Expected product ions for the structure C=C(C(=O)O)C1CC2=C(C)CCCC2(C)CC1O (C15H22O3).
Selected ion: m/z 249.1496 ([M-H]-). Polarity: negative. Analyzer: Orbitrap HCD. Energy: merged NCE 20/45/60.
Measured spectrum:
249.148|100% (C15H21O3-)
83.050|18% (C5H7O-)
205.159|7% (C14H21O-)
43.019|6% (C2H3O-)
151.113|6% (C10H15O-)
41.003|4% (C2HO-)
231.138|4% (C15H19O2-)
